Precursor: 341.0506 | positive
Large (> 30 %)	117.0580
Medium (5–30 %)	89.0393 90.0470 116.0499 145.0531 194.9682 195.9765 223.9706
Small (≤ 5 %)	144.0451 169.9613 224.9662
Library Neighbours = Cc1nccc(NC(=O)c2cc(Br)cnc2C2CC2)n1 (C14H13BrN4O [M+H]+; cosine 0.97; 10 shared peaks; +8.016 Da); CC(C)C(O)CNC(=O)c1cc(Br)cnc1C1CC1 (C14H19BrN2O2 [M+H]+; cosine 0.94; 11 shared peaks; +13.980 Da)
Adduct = [M+H]+
Formula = C14H17BrN2O3
Precursor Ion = C14H18BrN2O3+
Fragments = 195.9765 C8H7BrN+, 194.9682 C8H6BrN+, 145.0531 C9H7NO+, 117.0580 C8H7N+, 116.0499 C8H6N+
Smiles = O=C(NCC1COCCO1)c1cc(Br)cnc1C1CC1
Instrument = Bruker timsTOF Pro 2
Collision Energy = 60 eV
